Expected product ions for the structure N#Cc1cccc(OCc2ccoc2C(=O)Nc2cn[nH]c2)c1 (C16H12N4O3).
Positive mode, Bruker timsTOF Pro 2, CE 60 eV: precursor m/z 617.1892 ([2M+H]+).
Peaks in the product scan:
122.0352 80
134.0236 15
136.0389 3
145.0409 2
147.0533 4
162.0661 10
163.0515 32
172.0504 15
173.0342 34
190.0618 100
226.0510 2
Collision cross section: 249.0
